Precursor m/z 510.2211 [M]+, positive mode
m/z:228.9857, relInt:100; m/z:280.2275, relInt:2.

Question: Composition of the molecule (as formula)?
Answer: C26H41BrNO4+
Question: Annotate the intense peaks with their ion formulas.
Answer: 228.9857 C9H10BrO2+
Question: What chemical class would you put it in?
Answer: Monoterpenoids
Question: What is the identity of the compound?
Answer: Pinaverium
Question: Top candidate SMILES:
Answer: COc1cc(Br)c(C[N+]2(CCOCCC3CCC4CC3C4(C)C)CCOCC2)cc1OC
Question: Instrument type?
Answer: Orbitrap ID-X
Question: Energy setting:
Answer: 30% (normalized)
